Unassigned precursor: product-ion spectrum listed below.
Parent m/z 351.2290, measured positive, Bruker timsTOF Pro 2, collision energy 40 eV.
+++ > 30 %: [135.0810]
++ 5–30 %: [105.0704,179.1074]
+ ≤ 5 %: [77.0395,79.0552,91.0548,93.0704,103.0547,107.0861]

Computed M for [M+H]+: 351.2290 - 1.0073 = 350.2217
Of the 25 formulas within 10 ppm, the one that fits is C19H30N2O4 (+3.3 ppm, RDBE 6).
Which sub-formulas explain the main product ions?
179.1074 C11H15O2+, loss of C8H16N2O2
135.0810 C9H11O+, loss of C10H20N2O3
105.0704 C8H9+, loss of C11H22N2O4
79.0552 C6H7+, loss of C13H24N2O4
Portions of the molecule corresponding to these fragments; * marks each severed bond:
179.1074 *Cc1ccc(OC)c(COCC)c1
What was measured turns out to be O=C(CC1(O)CCCN(Cc2ccc(OC)c(COCC)c2)C1)NC, i.e. C19H30N2O4.
